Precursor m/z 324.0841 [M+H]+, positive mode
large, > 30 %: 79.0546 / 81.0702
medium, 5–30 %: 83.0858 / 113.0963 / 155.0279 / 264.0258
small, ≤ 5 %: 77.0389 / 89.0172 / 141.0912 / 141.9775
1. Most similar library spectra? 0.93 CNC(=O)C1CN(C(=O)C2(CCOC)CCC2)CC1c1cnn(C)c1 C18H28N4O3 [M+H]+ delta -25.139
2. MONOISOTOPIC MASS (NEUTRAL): 323.0762
3. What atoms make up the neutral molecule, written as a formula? C14H17N3O2S2
4. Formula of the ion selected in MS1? C14H18N3O2S2+
5. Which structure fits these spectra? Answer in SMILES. COCCC1(C(=O)Nc2nc(-c3ccsc3)ns2)CCC1
6. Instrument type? Bruker timsTOF Pro 2
7. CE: 40 eV
8. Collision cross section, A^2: 173.0
